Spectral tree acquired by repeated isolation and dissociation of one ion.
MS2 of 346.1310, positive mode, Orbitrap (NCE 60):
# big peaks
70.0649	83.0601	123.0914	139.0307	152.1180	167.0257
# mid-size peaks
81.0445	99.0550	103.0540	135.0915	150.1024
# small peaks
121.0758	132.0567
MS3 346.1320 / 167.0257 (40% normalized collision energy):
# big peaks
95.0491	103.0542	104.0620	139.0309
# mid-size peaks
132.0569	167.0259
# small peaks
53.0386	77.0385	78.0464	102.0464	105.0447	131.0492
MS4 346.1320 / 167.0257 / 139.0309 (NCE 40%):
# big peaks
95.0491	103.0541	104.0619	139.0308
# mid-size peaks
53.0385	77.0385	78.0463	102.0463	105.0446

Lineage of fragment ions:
C18H21ClN3O2+, minus C9H13N3O gives C9H8ClO+, minus CO gives C8H8Cl+
{"adduct": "[M+H]+", "formula": "C18H20ClN3O2", "smiles": "O=C(Cc1cc(Cl)cc2c1OCC2)N1CCCC(c2ccn[nH]2)C1"}
